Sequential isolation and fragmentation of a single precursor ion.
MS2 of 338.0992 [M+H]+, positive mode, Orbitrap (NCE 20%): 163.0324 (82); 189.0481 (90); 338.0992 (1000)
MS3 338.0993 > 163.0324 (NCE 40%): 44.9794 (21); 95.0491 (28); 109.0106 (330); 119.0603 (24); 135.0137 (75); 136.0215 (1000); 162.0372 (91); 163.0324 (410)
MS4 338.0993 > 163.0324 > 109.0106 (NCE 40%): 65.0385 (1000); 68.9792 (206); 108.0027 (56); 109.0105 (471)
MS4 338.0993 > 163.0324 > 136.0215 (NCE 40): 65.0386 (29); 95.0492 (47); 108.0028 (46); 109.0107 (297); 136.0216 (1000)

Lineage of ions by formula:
C15H20N3O2S2+ -(C7H13NO2S)-> C8H7N2S+ -(C2H2N2)-> C6H5S+
C15H20N3O2S2+ -(C7H13NO2S)-> C8H7N2S+ -(CHN)-> C7H6NS+
{"formula": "C15H19N3O2S2", "smiles": "CN(CC1CN(c2nc3ccccc3s2)C1)S(=O)(=O)C1CC1"}
